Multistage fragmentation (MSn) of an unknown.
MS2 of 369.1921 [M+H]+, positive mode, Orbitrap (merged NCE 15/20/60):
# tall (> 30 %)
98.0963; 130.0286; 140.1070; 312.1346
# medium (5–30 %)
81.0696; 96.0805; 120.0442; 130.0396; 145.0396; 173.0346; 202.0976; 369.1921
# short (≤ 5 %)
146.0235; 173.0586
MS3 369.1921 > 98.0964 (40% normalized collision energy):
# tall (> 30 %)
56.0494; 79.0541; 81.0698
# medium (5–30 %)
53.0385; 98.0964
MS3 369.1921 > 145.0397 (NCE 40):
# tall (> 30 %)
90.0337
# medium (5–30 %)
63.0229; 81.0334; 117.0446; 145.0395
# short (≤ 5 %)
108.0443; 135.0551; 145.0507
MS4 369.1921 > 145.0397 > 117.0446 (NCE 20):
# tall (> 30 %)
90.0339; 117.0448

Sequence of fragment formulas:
C20H25N4O3+ -(C14H13N3O3)-> C6H12N+
C20H25N4O3+ -(C12H20N2O2)-> C8H5N2O+ -(CO)-> C7H5N2+
formula: C20H24N4O3
smiles: C(C)(=O)NC(c1nc(-c2ccc(C(=O)NC3CC3)cc2)no1)C1CCCC1
